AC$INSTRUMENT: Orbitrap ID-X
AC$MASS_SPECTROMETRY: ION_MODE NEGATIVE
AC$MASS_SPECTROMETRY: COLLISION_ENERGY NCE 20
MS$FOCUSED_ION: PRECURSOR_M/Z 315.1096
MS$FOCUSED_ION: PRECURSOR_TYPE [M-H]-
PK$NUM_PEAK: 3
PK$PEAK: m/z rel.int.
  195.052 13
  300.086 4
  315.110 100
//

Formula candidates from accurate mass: C15H16N4O4 (-0.9 ppm), C14H24Cl2F2O (-1.1 ppm), C10H17ClN8O2 (+1.8 ppm), C10H25ClN4OS2 (+3.3 ppm); 25 CHNOPSFCl formulas within 5 ppm
What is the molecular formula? C15H16N4O4
Loss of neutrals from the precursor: CH3 (a methyl radical) to 300.086
Proposed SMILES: c1cc(C(=O)NCc2nc(OC)nc(OC)n2)ccc1C(C)=O
Compound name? 4-acetyl-N-[(4,6-dimethoxy-1,3,5-triazin-2-yl)methyl]benzamide
